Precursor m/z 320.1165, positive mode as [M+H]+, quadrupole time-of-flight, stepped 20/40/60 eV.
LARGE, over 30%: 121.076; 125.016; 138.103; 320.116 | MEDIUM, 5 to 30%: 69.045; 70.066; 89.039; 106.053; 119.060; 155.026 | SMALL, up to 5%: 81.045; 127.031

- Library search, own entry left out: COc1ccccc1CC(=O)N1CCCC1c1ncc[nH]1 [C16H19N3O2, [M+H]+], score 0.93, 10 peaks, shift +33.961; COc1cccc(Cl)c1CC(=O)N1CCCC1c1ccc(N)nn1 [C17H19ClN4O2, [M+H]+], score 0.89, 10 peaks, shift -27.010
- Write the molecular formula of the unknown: C16H18ClN3O2
- Major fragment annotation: 138.103 C7H12N3+, 125.016 C7H6Cl+, 121.076 C7H9N2+
- Motif-indicating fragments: 125.016 = chlorobenzyl; 70.066 = pyrrolinium (proline/pyrrolidine immonium)
- Present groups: amide, methoxy, benzene ring, pyrrolidine, imidazole, aryl chloride
- Structure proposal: COc1cccc(Cl)c1CC(=O)N1CCCC1c1ncc[nH]1
